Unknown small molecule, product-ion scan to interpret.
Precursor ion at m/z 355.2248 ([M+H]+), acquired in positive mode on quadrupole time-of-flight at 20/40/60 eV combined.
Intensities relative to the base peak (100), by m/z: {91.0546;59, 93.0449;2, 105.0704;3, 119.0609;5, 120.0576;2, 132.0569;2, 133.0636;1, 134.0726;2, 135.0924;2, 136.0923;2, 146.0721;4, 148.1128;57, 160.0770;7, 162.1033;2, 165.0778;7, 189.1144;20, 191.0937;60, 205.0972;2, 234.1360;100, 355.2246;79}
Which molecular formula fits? C19H26N6O. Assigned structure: C1CN(CCN(C)Cc2ccccc2)CCN1c1cncc(C(N)=O)n1.
